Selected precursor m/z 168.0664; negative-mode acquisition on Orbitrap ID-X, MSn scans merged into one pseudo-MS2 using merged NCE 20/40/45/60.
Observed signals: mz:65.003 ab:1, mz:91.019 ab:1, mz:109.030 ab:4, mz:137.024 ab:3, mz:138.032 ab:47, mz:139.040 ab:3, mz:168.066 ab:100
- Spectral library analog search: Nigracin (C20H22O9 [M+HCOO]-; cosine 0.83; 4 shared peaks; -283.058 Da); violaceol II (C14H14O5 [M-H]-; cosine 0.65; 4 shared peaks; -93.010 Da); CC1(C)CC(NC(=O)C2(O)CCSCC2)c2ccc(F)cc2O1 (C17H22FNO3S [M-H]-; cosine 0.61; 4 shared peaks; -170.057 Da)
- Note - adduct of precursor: [M-H]-
- Give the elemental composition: C8H11NO3
- Note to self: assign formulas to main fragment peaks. 139.040 C7H7O3-; 138.032 C7H6O3-; 137.024 C7H5O3-; 109.030 C6H5O2-
- Predicted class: Benzenoids / Phenols
- State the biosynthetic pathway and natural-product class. Alkaloids > Tyrosine alkaloids > Phenylethylamines
- Give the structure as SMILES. NCCc1cc(O)c(O)c(O)c1
- Name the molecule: 5-Hydroxydopamine
